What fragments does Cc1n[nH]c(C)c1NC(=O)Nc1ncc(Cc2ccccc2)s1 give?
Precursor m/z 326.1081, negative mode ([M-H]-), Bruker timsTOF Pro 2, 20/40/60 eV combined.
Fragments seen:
High [above 30% of base peak]: [97.994 / 136.051 / 189.049]
Low [below 5%]: [326.107]
